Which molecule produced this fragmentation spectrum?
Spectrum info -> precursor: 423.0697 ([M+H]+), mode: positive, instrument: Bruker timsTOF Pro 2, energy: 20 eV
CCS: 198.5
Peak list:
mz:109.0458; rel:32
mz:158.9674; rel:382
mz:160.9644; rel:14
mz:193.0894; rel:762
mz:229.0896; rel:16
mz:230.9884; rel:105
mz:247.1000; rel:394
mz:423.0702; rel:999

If [M+H]+ is correct, the neutral compound is 423.0697 - 1.0073 = 422.0624 Da.
Of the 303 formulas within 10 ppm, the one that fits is C18H16ClFN4O3S (+2.0 ppm, RDBE 12).
Diagnostic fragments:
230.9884 C9H8ClO3S+, loss of C9H9FN4
109.0458 C7H6F+, loss of C11H11ClN4O3S; fluorobenzyl
Fragment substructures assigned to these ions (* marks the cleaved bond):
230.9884 *C(=O)CCS(=O)(=O)c1ccccc1Cl
109.0458 *Cc1cccc(F)c1
We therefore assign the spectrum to c1(Cn2cnc(NC(=O)CCS(=O)(=O)c3ccccc3Cl)n2)cccc(F)c1, a compound of formula C18H16ClFN4O3S.
